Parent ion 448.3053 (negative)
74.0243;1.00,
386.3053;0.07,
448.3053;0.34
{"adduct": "[M-H]-", "candidate_formulas": "C30H43NS (+2.1 ppm), C24H45F2NO2S (-3.0 ppm), C26H43NO5 (-3.4 ppm); 14 CHNOPSFCl formulas within 5 ppm", "formula": "C26H43NO5", "diagnostic_ions": "74.0243 = glycinate", "class": "Lipids and lipid-like molecules > Steroids and steroid derivatives > Bile acids, alcohols and derivatives", "np_class": "Terpenoids > Steroids > Cholane steroids", "smiles": "CC(CCC(=O)NCC(=O)O)C1CCC2C3C(O)CC4CC(O)CCC4(C)C3CCC12C", "instrument": "Orbitrap ID-X", "collision_energy": "NCE 45"}
